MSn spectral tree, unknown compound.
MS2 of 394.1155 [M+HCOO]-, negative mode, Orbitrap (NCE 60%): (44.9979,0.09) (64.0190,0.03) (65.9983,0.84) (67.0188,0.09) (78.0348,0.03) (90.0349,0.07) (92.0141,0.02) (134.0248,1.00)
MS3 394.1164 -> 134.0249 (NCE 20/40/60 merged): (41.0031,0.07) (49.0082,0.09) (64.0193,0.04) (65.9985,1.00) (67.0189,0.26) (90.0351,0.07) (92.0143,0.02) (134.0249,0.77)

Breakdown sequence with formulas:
C19H16N5O5- -(C12H12N4O3)-> C7H4NO2-
formula: C18H15N5O3
smiles: Cn1nc(-c2ccncc2)cc1CNC(=O)c1cc(-c2ccco2)on1
